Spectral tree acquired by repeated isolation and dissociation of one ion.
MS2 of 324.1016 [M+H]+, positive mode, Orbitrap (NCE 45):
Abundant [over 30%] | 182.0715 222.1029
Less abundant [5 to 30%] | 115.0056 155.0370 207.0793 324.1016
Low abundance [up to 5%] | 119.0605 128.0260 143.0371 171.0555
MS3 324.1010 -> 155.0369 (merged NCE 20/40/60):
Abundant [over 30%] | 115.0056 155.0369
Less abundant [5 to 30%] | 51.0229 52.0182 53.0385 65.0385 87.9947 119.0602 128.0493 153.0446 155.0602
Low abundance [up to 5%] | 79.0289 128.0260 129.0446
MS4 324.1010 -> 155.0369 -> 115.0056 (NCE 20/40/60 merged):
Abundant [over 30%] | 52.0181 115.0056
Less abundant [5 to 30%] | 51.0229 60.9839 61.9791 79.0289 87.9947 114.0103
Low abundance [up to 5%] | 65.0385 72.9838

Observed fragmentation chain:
C17H15ClN5+ -(C10H7N3)-> C7H8ClN2+ -(C3H4)-> C4H4ClN2+
So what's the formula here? C17H14ClN5
2D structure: N#Cc1cc(N2CC(Cn3cc(Cl)cn3)C2)nc2ccccc12
